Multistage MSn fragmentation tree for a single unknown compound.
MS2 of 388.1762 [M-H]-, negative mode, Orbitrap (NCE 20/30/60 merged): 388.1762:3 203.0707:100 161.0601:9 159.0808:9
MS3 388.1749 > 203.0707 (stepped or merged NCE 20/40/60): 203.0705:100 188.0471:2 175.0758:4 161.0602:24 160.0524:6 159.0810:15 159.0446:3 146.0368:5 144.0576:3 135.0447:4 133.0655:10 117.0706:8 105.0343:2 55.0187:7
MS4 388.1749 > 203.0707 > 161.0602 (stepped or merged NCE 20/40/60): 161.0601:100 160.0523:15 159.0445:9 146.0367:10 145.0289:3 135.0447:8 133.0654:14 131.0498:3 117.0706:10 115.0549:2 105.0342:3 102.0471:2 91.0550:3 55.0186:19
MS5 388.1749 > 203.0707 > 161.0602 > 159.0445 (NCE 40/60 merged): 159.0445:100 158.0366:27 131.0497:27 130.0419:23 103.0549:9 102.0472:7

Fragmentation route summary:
C21H26NO6- -(C9H15NO3)-> C12H11O3- -(C2H2O)-> C10H9O2- -(H2)-> C10H7O2-
- Suggest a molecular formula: C21H27NO6
- What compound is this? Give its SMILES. C(C)(C)CC(NC(=O)C(C)Oc1ccc2c(C)c(C)c(=O)oc2c1C)C(=O)O
